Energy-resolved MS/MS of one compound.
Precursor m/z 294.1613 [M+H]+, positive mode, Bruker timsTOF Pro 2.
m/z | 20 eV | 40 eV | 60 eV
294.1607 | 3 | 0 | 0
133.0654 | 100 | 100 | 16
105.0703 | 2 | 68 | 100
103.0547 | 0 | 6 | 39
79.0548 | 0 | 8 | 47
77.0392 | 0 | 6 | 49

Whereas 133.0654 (C9H9O+) is the most intense fragment under gentle conditions, 105.0703 (C8H9+) prevails under harsh ones.
Identify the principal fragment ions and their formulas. 133.0654 C9H9O+; 105.0703 C8H9+; 103.0547 C8H7+; 77.0392 C6H5+. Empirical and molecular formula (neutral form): C18H19N3O. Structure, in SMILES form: Cc1ccc(C(=O)N(CCC#N)Cc2ccccn2)c(C)c1.
